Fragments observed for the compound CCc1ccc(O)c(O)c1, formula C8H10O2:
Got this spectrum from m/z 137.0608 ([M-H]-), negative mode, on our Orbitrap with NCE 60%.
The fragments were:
137.0601/12
122.0365/100
121.0293/6
93.0338/15
